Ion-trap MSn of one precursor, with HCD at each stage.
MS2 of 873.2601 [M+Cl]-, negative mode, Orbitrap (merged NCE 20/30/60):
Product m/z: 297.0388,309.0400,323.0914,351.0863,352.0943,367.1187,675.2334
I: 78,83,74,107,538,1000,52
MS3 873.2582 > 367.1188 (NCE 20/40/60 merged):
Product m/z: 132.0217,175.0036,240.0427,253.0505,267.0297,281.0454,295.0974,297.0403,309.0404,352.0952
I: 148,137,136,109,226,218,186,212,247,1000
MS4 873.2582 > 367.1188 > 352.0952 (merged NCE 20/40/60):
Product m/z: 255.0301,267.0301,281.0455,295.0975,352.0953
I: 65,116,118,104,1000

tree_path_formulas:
C39H50ClO20- -(C18H31ClO14)-> C21H19O6- -(CH3)-> C20H16O6-
{"formula": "C39H50O20", "class": "Phenylpropanoids and polyketides / Flavonoids", "np_class": "Shikimates and Phenylpropanoids / Flavonoids", "name": "Epimedin A1", "smiles": "OC1C(O)C(CO)OC(OC2C(O)C(C)OC(Oc3c(-c4ccc(OC)cc4)oc4c(CC=C(C)C)c(OC5OC(CO)C(O)C(O)C5O)cc(O)c4c3=O)C2O)C1O"}
